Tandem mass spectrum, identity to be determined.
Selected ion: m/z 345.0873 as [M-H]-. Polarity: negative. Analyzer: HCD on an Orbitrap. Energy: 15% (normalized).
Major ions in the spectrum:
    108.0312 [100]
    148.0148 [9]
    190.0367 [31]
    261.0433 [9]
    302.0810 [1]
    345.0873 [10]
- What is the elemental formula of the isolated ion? C15H14ClN6O2-
- Any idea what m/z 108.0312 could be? C3H2N5-
- Which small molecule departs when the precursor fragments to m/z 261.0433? C2H4N4
- Formula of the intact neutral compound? C15H15ClN6O2
- Translate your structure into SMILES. CN(Cc1ccc(Cl)cc1)C(=O)CCc1nc(-c2ncn[nH]2)no1
